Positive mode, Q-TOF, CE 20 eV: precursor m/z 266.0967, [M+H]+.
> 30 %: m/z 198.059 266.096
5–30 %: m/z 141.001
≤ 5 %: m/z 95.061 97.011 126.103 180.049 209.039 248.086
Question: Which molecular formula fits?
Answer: C12H15N3O2S
Question: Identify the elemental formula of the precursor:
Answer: C12H16N3O2S+
Question: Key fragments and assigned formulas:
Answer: 198.059 C9H12NO2S+; 141.001 C6H5O2S+
Question: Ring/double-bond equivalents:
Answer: 7
Question: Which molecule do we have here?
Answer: 3-({methyl[2-(1H-pyrazol-1-yl)ethyl]amino}methyl)thiophene-2-carboxylic acid
Question: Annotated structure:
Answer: CN(CCn1cccn1)Cc1ccsc1C(=O)O
